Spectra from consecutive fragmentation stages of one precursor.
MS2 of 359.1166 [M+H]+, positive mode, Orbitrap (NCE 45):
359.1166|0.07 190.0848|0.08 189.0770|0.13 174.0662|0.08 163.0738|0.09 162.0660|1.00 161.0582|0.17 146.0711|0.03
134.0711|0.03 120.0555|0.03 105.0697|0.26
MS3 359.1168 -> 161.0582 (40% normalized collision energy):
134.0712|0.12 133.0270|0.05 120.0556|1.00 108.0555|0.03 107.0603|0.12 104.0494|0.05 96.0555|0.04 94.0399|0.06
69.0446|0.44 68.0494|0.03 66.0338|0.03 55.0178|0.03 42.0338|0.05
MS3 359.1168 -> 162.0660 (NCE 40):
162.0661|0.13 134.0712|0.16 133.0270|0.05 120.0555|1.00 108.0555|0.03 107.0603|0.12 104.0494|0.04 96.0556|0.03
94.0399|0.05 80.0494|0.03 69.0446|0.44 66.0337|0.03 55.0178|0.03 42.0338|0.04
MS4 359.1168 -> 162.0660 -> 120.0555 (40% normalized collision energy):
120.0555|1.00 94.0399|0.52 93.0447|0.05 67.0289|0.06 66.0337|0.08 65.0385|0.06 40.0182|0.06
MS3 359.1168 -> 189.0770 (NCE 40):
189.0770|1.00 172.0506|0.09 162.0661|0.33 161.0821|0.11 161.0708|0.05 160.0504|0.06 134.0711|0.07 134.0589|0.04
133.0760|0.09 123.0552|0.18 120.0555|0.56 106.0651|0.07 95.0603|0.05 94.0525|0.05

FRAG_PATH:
C17H19N4O3S+ -(C9H12NO2S)-> C8H7N3O+
C17H19N4O3S+ -(C9H11NO2S)-> C8H8N3O+ -(C2H2O)-> C6H6N3+
C17H19N4O3S+ -(C8H10O2S)-> C9H9N4O+
1. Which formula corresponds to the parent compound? C17H18N4O3S
2. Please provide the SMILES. CCc1ccccc1S(=O)(=O)N1CCc2nc3cc[nH]n3c(=O)c2C1
